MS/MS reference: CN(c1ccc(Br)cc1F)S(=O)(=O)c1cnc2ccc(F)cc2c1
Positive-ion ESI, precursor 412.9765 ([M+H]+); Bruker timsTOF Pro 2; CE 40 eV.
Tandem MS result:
mz,intensity,formula
147.049,999,
202.975,347,
212.018,150,C9H7FNO2S+
164.051,92,
201.967,68,
195.015,41,
136.057,21,
412.978,20,C16H12BrF2N2O2S+
CCS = 181.5
